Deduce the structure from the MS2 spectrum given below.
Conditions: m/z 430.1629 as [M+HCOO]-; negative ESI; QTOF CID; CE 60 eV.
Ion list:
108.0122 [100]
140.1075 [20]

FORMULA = C15H26F3N3O3S
SMILES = CN(C)S(=O)(=O)C1CN(C(=O)NCC2CC(C)(C)C2)CC1C(F)(F)F
